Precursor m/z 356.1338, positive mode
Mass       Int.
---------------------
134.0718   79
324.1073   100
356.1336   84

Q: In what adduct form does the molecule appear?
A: [M+H]+
Q: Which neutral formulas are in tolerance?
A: C10H22FN7O2S2 (+1.4 ppm), C15H16F3N5O2 (+2.6 ppm), C15H28Cl2NO2P (+8.6 ppm); 73 CHNOPSFCl formulas within 10 ppm
Q: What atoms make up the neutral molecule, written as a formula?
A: C15H16F3N5O2
Q: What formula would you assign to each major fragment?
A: 324.1073 C14H13F3N5O+; 134.0718 C7H8N3+
Q: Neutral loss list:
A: CH4O (methanol) to 324.1073
Q: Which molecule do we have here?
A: N-[2-(methoxymethyl)-5H,6H,7H,8H-[1,2,4]triazolo[1,5-a]pyridin-6-yl]-2-(trifluoromethyl)pyridine-3-carboxamide
Q: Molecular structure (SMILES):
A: COCc1nc2n(n1)CC(NC(=O)c1cccnc1C(F)(F)F)CC2
Q: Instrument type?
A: Bruker timsTOF Pro 2
Q: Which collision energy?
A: 20 eV
Q: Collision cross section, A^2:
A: 175.3
